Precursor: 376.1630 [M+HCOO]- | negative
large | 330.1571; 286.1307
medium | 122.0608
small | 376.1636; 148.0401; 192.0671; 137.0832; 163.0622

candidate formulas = C16H21N5O3 (+1.1 ppm), C16H29NO2S2 (+2.5 ppm), C13H25ClF3N3O (+2.9 ppm), C11H22ClN9O (+3.7 ppm); 36 CHNOPSFCl formulas within 10 ppm
formula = C16H21N5O3
precursor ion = C17H22N5O5-
fragments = 330.1571 C16H20N5O3-; 286.1307 C14H16N5O2-; 122.0608 C7H8NO-
rdbe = 9
smiles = O=C(NCc1ccccc1OCCO)NC1CCc2ncnn2C1
name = 1-{[2-(2-hydroxyethoxy)phenyl]methyl}-3-{5H,6H,7H,8H-[1,2,4]triazolo[1,5-a]pyridin-6-yl}urea
instrument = Bruker timsTOF Pro 2
collision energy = 20 eV
ccs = 256.9
